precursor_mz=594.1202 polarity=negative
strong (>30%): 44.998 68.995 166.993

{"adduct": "[M+HCOO]-", "formula": "C24H21F6NO7", "precursor_ion": "C25H22F6NO9-", "class": "Benzodioxoles", "name": "KML-29", "smiles": "O=C(OC(C(F)(F)F)C(F)(F)F)N1CCC(C(O)(c2ccc3c(c2)OCO3)c2ccc3c(c2)OCO3)CC1", "instrument": "Orbitrap ID-X", "collision_energy": "merged NCE 15/20/60"}
